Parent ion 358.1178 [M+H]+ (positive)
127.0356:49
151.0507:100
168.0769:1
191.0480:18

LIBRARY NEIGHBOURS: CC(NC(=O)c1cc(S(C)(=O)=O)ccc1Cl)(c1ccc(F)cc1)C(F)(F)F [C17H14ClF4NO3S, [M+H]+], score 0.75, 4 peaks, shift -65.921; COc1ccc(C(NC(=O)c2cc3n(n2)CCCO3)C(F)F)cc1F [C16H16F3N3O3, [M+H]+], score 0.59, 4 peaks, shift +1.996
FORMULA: C16H15F4N3O2
PRECURSOR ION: C16H16F4N3O2+
FRAGMENTS: 191.0480 C9H7F4+, 151.0507 C7H7N2O2+
SMILES: O=C(NC(CC(F)(F)F)c1ccc(F)cc1)c1cc2n(n1)CCCO2
INSTRUMENT: Bruker timsTOF Pro 2
COLLISION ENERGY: 40 eV
CCS: 260.3
